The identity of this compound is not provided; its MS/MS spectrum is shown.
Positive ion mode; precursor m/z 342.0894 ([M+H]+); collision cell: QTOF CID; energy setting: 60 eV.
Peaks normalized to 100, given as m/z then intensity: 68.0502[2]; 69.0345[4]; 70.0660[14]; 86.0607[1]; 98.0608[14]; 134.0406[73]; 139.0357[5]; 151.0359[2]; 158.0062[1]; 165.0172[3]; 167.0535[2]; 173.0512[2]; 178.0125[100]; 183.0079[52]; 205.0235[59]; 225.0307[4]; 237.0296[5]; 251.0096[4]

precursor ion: C15H15F3N3OS+
formula: C15H14F3N3OS
rdbe: 9
groups: amide; secondary amine; benzene ring; pyrrolidine; thiazole; trifluoromethyl
smiles: O=C(Nc1nc(-c2ccccc2C(F)(F)F)cs1)C1CCNC1
